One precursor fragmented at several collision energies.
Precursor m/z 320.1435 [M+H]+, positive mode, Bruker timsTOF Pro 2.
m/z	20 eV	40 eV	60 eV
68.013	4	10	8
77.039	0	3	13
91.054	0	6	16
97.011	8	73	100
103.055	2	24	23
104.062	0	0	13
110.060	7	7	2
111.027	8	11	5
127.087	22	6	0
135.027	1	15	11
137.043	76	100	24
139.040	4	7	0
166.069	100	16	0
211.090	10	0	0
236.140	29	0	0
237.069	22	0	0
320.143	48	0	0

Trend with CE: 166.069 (C9H12NS+) dominant early, 97.011 (C5H5S+) dominant late.
Fragments: 236.140 C12H18N3O2+, 166.069 C9H12NS+, 137.043 C8H9S+, 135.027 C8H7S+, 127.087 C6H11N2O+, 111.027 C6H7S+, 97.011 C5H5S+
Formula: C16H21N3O2S
Smiles: CC(C)c1cc(NC(=O)CN2CCCC2c2cccs2)on1
